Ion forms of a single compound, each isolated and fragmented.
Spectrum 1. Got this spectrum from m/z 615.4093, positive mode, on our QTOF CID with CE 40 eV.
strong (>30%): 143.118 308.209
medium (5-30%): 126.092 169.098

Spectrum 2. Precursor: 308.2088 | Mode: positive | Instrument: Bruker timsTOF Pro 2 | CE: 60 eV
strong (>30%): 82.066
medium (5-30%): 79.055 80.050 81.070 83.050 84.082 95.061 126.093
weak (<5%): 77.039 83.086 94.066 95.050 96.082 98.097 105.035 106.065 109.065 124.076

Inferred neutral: 307.2010 from 615.4093 as [2M+H]+; 307.2015 from 308.2088 as [M+H]+
- Provide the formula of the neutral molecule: C15H25N5O2
- Determine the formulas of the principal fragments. from the [M+H]+ precursor, 126.093 C7H12NO+; 83.050 C5H7O+; 82.066 C5H8N+; 81.070 C6H9+; 79.055 C6H7+
- What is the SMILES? Cc1[nH]ncc1CCCNC(=O)N1CCC(CC(N)=O)CC1
